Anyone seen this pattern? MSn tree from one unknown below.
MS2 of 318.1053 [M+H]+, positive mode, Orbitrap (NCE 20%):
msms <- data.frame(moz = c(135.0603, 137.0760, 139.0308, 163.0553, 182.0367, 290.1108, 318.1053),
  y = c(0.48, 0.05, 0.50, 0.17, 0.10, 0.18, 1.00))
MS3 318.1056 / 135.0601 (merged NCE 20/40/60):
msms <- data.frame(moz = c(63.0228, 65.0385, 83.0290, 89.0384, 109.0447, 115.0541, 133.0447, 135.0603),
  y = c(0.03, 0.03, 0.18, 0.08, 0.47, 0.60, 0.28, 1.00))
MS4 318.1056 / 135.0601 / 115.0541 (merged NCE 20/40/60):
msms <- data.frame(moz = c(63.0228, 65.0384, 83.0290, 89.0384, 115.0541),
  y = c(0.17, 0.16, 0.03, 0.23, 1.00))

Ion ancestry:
C18H18ClFNO+, minus C9H10ClNO gives C9H8F+, minus FH gives C9H7+
Q: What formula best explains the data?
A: C18H17ClFNO
Q: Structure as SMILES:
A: O=C(NCCc1ccc(Cl)cc1)C1(c2ccc(F)cc2)CC1
